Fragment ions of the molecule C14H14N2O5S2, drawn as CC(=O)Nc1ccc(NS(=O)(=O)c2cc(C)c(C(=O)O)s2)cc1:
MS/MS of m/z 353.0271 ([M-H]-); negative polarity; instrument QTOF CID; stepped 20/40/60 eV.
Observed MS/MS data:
	70.9955, 3
	97.0114, 52 C5H5S-
	149.0717, 10 C8H9N2O-
	160.9734, 100 C5H5O2S2-
	353.0261, 35 C14H13N2O5S2-
CCS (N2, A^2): 178.6
